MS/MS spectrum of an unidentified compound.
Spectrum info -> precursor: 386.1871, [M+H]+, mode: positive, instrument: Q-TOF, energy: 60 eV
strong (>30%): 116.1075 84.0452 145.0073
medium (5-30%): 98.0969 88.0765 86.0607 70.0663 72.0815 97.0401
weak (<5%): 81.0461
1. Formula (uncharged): C16H27N5O4S
2. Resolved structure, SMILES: CC1COCCCN1C(=O)NC1CCN(S(=O)(=O)c2cnn(C)c2)CC1
